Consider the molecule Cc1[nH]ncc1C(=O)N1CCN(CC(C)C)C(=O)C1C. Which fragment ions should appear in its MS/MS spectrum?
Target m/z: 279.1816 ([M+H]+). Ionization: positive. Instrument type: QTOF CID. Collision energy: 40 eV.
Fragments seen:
Ion m/z | 109.0400 | 152.0822 | 100.1126 | 208.1448 | 178.0985 | 82.0294
I(rel) | 100 | 23 | 10 | 4 | 3 | 2
CCS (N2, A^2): 168.8
